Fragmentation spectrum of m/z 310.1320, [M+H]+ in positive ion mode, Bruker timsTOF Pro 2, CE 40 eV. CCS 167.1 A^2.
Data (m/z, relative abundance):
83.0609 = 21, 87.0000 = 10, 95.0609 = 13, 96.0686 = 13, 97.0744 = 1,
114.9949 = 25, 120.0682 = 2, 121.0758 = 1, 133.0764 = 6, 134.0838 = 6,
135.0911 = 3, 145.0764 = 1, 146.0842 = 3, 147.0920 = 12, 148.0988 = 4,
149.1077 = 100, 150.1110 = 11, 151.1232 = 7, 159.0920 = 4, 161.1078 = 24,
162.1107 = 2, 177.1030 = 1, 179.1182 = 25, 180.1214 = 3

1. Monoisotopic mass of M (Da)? 309.1244
2. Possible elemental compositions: C12H23NO6S (+0.4 ppm), C15H20ClN3O2 (+1.0 ppm), C11H13F2N9 (-4.8 ppm), C10H20ClF4N3O (+5.2 ppm), C13H19ClF3N3 (+8.9 ppm); 34 CHNOPSFCl formulas within 10 ppm
3. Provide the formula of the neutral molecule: C15H20ClN3O2
4. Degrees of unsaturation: 7
5. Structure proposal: Cn1ccnc1C(NCc1ccc(Cl)o1)C1CCOCC1
